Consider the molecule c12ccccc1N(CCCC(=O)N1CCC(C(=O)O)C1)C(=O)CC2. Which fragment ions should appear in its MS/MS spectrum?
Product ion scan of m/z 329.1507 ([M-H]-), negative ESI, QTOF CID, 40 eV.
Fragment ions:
strong (>30%): 146.0612
medium (5-30%): 114.0564 144.0452
weak (<5%): 128.0501
